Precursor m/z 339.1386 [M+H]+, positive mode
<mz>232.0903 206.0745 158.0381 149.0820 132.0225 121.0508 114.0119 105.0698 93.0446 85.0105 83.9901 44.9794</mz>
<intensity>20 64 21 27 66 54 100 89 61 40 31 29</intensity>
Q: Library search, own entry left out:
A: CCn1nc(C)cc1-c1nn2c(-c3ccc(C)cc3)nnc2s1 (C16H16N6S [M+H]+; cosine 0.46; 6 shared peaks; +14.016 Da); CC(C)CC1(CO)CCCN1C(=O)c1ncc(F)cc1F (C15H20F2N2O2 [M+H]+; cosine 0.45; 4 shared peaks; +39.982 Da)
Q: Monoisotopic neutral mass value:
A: 338.1314
Q: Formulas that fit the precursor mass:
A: C17H18N6S (-0.1 ppm), C21H19FO3 (-1.5 ppm), C14H19FN6OS (-3.5 ppm), C10H21F3N2O7 (+3.7 ppm); 32 CHNOPSFCl formulas within 5 ppm
Q: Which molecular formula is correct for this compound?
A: C17H18N6S
Q: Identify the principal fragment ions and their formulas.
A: 105.0698 C8H9+, 93.0446 C5H5N2+
Q: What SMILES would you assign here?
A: CCn1nc(C)cc1-c1nn2c(Cc3ccccc3C)nnc2s1
Q: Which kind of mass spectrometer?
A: Orbitrap ID-X
Q: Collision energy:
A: 60% (normalized)
